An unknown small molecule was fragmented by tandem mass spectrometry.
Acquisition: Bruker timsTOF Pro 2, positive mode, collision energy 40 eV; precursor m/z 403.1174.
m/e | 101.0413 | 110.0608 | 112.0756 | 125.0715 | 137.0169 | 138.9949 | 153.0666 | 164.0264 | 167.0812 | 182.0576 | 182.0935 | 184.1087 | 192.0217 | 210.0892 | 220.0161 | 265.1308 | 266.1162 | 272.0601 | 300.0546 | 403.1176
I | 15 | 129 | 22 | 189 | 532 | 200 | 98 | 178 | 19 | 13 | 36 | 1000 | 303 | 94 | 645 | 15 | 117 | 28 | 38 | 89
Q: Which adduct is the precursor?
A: [M+H]+
Q: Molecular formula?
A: C19H19ClN4O4
Q: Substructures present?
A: amide; imide; urea; benzene ring; piperidine; aryl chloride
Q: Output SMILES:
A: CN1C(=O)NC2(CCN(C(=O)Cc3coc(-c4ccc(Cl)cc4)n3)CC2)C1=O
